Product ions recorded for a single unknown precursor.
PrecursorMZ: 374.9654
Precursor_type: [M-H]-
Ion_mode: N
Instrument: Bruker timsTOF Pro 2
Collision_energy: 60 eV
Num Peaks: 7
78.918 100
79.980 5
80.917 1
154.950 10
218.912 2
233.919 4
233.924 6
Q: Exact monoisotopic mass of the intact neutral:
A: 375.9729
Q: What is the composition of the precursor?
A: C12H12BrN2O5S-
Q: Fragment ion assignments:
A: 233.924 C6H5BrNO2S-, 154.950 C6H4Br-, 78.918 Br-
Q: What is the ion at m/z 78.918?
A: Br-
Q: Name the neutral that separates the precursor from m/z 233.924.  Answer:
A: C6H7NO3
Q: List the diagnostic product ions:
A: 78.918 = bromide
Q: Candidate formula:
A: C12H13BrN2O5S
Q: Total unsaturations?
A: 7
Q: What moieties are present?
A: carboxylic acid, lactam, sulfonamide, benzene ring, aryl bromide
Q: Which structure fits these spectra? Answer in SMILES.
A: CN1CC(NS(=O)(=O)c2ccc(C(=O)O)cc2Br)CC1=O
